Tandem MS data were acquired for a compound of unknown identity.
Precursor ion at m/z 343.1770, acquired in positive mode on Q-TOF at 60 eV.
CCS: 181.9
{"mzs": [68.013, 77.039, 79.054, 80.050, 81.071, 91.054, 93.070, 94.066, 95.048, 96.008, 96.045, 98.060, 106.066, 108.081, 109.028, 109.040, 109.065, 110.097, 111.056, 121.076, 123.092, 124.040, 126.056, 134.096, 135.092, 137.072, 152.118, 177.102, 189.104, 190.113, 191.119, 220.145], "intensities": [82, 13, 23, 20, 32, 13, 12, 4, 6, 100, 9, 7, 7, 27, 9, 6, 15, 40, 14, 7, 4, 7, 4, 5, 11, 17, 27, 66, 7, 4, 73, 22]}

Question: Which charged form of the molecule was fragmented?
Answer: [M+H]+
Question: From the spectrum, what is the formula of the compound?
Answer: C18H22N4O3
Question: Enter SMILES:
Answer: CCc1nocc1C(=O)N1CC2CCCC2(c2nnc(C3CC3)o2)C1
